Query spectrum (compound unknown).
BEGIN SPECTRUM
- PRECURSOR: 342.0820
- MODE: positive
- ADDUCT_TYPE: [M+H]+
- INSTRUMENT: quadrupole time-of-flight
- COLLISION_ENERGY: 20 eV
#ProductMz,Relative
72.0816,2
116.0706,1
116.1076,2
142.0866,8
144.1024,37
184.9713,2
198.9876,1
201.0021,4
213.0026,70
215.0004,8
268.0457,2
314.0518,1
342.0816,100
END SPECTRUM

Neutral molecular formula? C14H20BrN3O2. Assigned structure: CCOC(=O)CN1CCCN(c2ccc(Br)cn2)CC1.
